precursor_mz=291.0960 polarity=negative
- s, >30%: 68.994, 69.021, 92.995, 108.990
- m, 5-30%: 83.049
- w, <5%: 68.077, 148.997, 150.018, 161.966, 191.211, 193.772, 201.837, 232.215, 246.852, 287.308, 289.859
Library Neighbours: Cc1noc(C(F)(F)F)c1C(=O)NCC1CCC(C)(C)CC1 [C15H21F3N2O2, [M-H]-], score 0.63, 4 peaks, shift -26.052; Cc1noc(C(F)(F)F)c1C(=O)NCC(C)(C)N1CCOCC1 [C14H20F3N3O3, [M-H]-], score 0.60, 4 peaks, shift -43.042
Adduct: [M-H]-
Formula: C12H15F3N2O3
Smiles: Cc1noc(C(F)(F)F)c1C(=O)NCC1(CO)CCC1
Instrument: Bruker timsTOF Pro 2
Collision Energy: 60 eV
Ccs: 167.4
